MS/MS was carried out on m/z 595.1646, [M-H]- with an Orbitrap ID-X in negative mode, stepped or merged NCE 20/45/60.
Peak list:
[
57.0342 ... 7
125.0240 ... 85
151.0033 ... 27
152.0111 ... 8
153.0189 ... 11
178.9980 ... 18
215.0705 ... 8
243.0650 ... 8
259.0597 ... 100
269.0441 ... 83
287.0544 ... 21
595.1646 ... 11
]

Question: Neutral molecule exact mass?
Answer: 596.1741
Question: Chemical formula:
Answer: C27H32O15
Question: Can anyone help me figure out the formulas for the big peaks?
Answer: 269.0441 C15H9O5-, 259.0597 C14H11O5-, 125.0240 C6H5O3-
Question: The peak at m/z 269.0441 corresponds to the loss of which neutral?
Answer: C12H22O10
Question: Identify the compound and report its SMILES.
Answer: CC1OC(OCC2OC(Oc3cc(O)cc4c3C(=O)C(O)(Cc3ccc(O)cc3)O4)C(O)C(O)C2O)C(O)C(O)C1O
